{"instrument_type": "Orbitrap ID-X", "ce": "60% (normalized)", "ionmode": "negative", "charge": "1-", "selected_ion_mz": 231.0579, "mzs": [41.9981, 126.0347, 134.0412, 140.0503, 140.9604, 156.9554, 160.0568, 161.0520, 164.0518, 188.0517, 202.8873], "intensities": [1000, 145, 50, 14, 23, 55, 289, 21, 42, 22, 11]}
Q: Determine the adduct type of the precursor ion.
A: [M-H]-
Q: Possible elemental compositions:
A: C14H13ClO (-1.4 ppm), C12H9FN2O2 (+1.6 ppm), C7H12F4N2S (-2.4 ppm), C9H10F2N2O3 (-3.3 ppm); 7 CHNOPSFCl formulas within 5 ppm
Q: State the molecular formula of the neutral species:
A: C12H9FN2O2
Q: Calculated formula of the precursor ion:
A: C12H8FN2O2-
Q: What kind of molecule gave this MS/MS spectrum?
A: Indoles
Q: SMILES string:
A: O=C1CC(c2c[nH]c3ccc(F)cc23)C(=O)N1
